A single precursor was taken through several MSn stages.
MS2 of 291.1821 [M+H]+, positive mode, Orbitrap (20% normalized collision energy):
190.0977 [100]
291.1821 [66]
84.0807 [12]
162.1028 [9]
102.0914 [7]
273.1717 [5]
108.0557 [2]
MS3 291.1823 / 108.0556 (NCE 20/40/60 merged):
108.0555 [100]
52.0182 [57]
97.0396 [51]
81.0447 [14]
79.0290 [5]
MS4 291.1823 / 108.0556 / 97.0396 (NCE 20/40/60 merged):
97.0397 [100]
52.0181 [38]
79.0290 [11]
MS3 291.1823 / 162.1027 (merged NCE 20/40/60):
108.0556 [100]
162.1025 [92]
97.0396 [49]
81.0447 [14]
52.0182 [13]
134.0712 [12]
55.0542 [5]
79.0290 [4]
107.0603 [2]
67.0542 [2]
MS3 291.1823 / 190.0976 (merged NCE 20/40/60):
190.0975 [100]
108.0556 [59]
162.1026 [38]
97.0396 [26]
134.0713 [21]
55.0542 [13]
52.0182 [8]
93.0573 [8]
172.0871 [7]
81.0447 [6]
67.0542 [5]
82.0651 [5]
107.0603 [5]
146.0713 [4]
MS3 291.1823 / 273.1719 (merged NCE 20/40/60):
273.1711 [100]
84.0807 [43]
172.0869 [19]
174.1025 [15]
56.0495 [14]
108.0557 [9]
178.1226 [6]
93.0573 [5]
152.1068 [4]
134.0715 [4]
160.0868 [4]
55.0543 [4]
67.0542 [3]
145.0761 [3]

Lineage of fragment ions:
C15H23N4O2+, minus C10H17NO2 gives C5H6N3+
C15H23N4O2+, minus C6H11NO2 gives C9H12N3+
C15H23N4O2+, minus C5H11NO gives C10H12N3O+
C15H23N4O2+, minus H2O gives C15H21N4O+
Based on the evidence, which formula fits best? C15H22N4O2. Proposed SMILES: O=C(C1CCN(c2cnccn2)CC1)N1CCCC1CO.
